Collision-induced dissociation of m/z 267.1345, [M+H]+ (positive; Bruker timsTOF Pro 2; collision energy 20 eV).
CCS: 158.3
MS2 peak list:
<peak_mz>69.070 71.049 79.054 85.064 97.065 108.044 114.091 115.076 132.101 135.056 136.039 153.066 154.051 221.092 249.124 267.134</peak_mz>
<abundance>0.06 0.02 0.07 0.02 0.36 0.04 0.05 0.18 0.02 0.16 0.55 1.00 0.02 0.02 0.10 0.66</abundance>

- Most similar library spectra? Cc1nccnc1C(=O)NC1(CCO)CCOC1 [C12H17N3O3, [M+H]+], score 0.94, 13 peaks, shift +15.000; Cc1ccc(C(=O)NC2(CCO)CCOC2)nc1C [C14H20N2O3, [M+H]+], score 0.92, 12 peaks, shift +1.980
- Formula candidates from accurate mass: C13H18N2O4 (+2.1 ppm), C16H17F3 (-3.8 ppm), C12H23ClO4 (-4.7 ppm), C8H19ClN6O2 (+5.3 ppm); 17 CHNOPSFCl formulas within 10 ppm
- What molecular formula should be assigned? C13H18N2O4
- Annotate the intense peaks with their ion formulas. 153.066 C7H9N2O2+; 136.039 C7H6NO2+; 135.056 C7H7N2O+; 115.076 C6H11O2+; 97.065 C6H9O+
- Notes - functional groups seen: amide; alcohol; pyridine
- 2D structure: C(CO)C1(NC(=O)c2ncc(C)cc2O)CCOC1
- Give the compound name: 3-hydroxy-N-[3-(2-hydroxyethyl)oxolan-3-yl]-5-methylpyridine-2-carboxamide
